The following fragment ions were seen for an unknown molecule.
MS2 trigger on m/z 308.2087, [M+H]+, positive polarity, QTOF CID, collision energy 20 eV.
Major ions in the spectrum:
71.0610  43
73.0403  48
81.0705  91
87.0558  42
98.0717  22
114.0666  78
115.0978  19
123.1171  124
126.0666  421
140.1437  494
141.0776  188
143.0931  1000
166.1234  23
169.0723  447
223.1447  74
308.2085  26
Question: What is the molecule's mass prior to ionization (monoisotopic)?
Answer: 307.2008
Question: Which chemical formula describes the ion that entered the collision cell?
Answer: C15H26N5O2+
Question: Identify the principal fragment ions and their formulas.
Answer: 169.0723 C6H9N4O2+, 143.0931 C5H11N4O+, 140.1437 C9H18N+
Question: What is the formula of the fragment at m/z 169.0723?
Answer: C6H9N4O2+
Question: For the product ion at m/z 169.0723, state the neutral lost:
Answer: C9H17N
Question: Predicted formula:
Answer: C15H25N5O2
Question: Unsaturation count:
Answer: 6
Question: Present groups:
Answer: aniline nitrogen, urea
Question: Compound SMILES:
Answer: CN(C)c1noc(CNC(=O)NC2CC2C2CCCCC2)n1
